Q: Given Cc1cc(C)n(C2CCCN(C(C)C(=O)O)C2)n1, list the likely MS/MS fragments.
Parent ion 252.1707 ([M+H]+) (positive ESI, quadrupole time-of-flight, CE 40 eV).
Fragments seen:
Large (30-100%): 83.0738,110.0971,128.1078,156.1026
Medium (5-30%): 82.0659,85.0658,96.0814,100.0765,102.0557,128.0715,138.0919
Small (0-5%): 68.0507,74.0608
